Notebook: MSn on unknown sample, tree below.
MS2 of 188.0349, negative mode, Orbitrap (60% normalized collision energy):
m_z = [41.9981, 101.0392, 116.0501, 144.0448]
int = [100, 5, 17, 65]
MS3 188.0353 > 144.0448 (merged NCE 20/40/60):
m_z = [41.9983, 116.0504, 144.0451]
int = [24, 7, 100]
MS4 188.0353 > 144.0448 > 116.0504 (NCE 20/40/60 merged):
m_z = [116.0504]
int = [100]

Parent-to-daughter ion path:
C10H6NO3- -(CO2)-> C9H6NO- -(CO)-> C8H6N-
ADDUCT	[M-H]-
FORMULA	C10H7NO3
SMILES	O=C(O)c1c[nH]c(=O)c2ccccc12
